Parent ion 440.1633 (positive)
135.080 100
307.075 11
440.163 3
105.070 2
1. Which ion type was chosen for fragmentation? [M+H]+
2. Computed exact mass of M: 439.1566
3. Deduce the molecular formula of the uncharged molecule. C23H25N3O4S
4. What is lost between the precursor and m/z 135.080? C14H15N3O3S
5. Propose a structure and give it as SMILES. COc1ccc(CCNC(=O)c2cc(-c3ccccc3)n(C3CCS(=O)(=O)C3)n2)cc1
6. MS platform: Orbitrap ID-X
7. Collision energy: NCE 30%
